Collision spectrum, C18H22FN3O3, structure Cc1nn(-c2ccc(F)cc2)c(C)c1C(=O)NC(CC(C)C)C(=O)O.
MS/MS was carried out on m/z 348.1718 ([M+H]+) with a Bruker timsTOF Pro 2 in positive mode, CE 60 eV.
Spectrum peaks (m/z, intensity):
peak_mz | 95.0293 | 101.0393 | 122.0405 | 124.0560 | 135.0484 | 136.0560 | 147.0477 | 148.0564 | 150.0719 | 151.0671 | 162.0713 | 172.0561 | 174.0595 | 175.0679 | 189.0829 | 190.0671 | 190.0906 | 191.0985 | 202.0538 | 217.0779
Height | 0.22 | 0.14 | 0.85 | 0.25 | 0.70 | 0.64 | 0.14 | 1.00 | 0.21 | 0.51 | 0.44 | 0.31 | 0.22 | 0.16 | 0.26 | 0.49 | 0.32 | 0.47 | 0.21 | 0.74
CCS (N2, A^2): 188.6
